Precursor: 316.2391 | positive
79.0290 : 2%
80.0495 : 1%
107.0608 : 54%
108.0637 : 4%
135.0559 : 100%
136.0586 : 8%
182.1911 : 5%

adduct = [M+H]+
formula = C19H29N3O
precursor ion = C19H30N3O+
fragments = 182.1911 C12H24N+, 135.0559 C7H7N2O+, 107.0608 C6H7N2+
groups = amide; pyrrolidine
smiles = O=C(CCc1cnccn1)N1CCCC1CCC1CCCCC1
name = 1-[2-(2-cyclohexylethyl)pyrrolidin-1-yl]-3-(pyrazin-2-yl)propan-1-one
instrument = Bruker timsTOF Pro 2
collision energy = 40 eV
ccs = 185.7
